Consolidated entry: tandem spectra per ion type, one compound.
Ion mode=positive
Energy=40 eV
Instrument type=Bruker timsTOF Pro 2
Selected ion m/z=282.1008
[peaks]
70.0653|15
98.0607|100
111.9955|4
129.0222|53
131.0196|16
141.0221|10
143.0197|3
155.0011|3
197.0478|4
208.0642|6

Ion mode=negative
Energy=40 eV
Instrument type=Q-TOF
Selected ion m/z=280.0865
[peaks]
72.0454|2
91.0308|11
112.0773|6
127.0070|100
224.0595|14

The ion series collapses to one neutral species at 281.0935 from 282.1008 as [M+H]+, 281.0938 from 280.0865 as [M-H]-.
{"formula": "C13H16ClN3O2", "fragments": "from the [M-H]- precursor, 224.0595 C10H11ClN3O-, 127.0070 C5H4ClN2-, 112.0773 C6H10NO-, 91.0308 C5H3N2-", "smiles": "CCC(=O)N1CCC(C(=O)Nc2cc(Cl)ccn2)C1", "name": "N-(4-chloropyridin-2-yl)-1-propanoylpyrrolidine-3-carboxamide"}
